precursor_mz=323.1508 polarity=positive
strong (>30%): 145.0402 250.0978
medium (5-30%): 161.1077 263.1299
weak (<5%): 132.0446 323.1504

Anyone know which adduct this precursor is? [M+H]+. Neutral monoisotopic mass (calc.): 322.1430. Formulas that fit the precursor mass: C15H27FO2S2 (-0.4 ppm), C11H18N10S (-0.4 ppm), C13H21F3N4S (-1.2 ppm), C18H18N4O2 (+1.7 ppm), C7H21ClF2N8O2 (-2.7 ppm); 39 CHNOPSFCl formulas within 10 ppm. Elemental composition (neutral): C18H18N4O2. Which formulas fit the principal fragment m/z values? 263.1299 C16H15N4+, 250.0978 C15H12N3O+, 161.1077 C10H13N2+, 145.0402 C8H5N2O+, 132.0446 C8H6NO+. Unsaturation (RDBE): 12. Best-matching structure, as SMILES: c1ccc(CN(C)C(C)=O)c(NC(=O)c2ccc3[nH]cnc3c2)c1. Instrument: Bruker timsTOF Pro 2. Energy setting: 20 eV. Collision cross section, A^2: 179.0.
